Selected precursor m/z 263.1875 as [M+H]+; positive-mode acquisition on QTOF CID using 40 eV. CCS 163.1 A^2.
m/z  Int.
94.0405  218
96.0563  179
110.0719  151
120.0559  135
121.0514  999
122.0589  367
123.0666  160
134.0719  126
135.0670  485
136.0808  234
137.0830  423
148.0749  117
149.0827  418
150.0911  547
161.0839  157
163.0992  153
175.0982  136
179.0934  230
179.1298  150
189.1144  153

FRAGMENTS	137.0830 C6H9N4+; 135.0670 C6H7N4+; 121.0514 C5H5N4+
FORMULA	C14H22N4O
RDBE	6
GROUPS	aniline nitrogen, morpholine
SMILES	CCNc1nccnc1N1CC(C)OC(C2CC2)C1
